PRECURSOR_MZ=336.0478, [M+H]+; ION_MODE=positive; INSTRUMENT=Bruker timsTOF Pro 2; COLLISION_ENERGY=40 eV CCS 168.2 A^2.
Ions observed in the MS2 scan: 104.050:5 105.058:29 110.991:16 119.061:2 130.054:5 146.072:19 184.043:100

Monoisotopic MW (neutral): 335.0398
Precursor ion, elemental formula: C14H14N3O3S2+
Top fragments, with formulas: 184.043 C8H10NO2S+, 146.072 C8H8N3+, 110.991 C5H3OS+, 105.058 C7H7N+, 104.050 C7H6N+
Annotation, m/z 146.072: C8H8N3+
If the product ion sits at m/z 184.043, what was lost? C6H4N2OS
What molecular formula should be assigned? C14H13N3O3S2
RDB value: 10
Functional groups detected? aniline nitrogen; benzene ring; thiophene
Output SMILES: CS(=O)(=O)c1cccc(NCc2noc(-c3cccs3)n2)c1
Identity: 3-methanesulfonyl-N-{[5-(thiophen-2-yl)-1,2,4-oxadiazol-3-yl]methyl}aniline
